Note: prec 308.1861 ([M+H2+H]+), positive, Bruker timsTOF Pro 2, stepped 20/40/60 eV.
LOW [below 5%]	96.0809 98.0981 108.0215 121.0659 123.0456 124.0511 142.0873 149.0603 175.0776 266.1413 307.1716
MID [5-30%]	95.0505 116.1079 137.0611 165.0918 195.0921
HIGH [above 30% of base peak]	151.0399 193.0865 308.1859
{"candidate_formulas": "C17H23NO4 (+1.5 ppm), C12H23F4NO3 (+5.8 ppm), C15H22F3NO2 (+9.5 ppm); 18 CHNOPSFCl formulas within 10 ppm", "formula": "C17H23NO4", "fragments": "193.0865 C11H13O3+; 151.0399 C8H7O3+; 95.0505 C6H7O+", "smiles": "CCCOc1cc(OC)ccc1C(=O)N1CC(O)C2(CC2)C1"}
